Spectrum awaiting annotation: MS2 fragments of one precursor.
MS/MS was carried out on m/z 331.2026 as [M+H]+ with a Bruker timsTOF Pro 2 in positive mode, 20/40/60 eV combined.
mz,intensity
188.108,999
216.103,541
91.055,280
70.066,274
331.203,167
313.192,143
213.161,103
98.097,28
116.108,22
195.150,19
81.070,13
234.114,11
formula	C19H26N2O3
groups	amide; alcohol; benzene ring; pyrrolidine
smiles	O=C(NCC1(CO)CCC1)C1CCCN1C(=O)Cc1ccccc1
